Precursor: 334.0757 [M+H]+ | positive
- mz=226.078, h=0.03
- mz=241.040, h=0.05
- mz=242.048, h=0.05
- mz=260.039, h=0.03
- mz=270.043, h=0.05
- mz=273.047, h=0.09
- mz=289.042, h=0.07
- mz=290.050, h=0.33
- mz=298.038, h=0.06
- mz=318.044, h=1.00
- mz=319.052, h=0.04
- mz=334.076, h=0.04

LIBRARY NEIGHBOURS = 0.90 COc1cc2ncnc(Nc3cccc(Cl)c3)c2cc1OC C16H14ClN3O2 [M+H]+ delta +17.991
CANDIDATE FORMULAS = C16H13ClFN3O2 (+1.2 ppm), C8H20ClN5O3S2 (-3.6 ppm), C11H14Cl2FN7 (+3.7 ppm), C15H16N3O2PS (-5.0 ppm); 37 CHNOPSFCl formulas within 5 ppm
FORMULA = C16H13ClFN3O2
PRECURSOR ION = C16H14ClFN3O2+
NEUTRAL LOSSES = CH3 (a methyl radical) to 319.052
SMILES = COc1cc2ncnc(Nc3ccc(Cl)cc3F)c2cc1OC
INSTRUMENT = Orbitrap ID-X
COLLISION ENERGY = NCE 60%
